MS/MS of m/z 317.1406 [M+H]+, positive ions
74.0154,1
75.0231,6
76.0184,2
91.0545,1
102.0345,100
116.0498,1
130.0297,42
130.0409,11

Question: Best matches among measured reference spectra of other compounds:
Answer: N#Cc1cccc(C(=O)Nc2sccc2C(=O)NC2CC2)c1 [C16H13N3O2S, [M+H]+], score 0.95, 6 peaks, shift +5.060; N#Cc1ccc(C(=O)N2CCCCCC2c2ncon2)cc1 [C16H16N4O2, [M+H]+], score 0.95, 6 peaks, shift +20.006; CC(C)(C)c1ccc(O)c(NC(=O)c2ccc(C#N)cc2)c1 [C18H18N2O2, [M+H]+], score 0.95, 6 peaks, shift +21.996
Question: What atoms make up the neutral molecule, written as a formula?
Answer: C19H16N4O
Question: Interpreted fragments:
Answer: 130.0297 C8H4NO+, 102.0345 C7H4N+, 75.0231 C6H3+
Question: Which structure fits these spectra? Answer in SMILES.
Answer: N#Cc1ccc(C(=O)NCc2ccc(Cn3cccn3)cc2)cc1
Question: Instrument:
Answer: Bruker timsTOF Pro 2
Question: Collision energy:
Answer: 60 eV
Question: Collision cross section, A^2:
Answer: 180.2
